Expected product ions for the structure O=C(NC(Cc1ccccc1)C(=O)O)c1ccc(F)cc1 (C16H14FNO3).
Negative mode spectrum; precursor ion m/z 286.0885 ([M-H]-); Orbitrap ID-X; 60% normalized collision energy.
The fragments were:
41.9979|100
95.0293|48
91.0545|32
